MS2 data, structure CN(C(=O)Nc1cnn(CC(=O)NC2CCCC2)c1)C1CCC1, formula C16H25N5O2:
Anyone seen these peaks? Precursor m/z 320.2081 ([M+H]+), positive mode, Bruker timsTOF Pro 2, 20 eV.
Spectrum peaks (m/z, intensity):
320.2086 1.00; 289.1669 0.05; 266.1615 0.18; 252.1461 0.11; 235.1195 0.80; 234.1359 0.03; 207.1249 0.02; 198.0985 0.04; 167.0573 0.18; 149.0469 0.03; 122.0360 0.02; 86.0968 0.18
CCS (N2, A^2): 189.9
